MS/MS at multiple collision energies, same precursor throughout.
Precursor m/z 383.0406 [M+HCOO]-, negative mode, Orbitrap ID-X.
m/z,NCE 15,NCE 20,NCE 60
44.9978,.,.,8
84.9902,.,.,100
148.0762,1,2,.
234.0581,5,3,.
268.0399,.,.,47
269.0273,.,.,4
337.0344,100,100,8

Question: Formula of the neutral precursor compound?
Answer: C16H10ClF3N2O
Question: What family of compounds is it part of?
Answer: Organoheterocyclic compounds > Quinolines and derivatives > Aminoquinolines and derivatives
Question: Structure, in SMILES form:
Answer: FC(F)(F)Oc1ccc(Nc2ccc3cccc(Cl)c3n2)cc1
